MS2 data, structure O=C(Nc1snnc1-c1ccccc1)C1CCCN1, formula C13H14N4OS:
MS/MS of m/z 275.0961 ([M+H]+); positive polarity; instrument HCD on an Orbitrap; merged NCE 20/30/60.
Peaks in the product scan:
70.0647 100
106.0647 4
117.0569 15
178.0430 20
275.0957 28
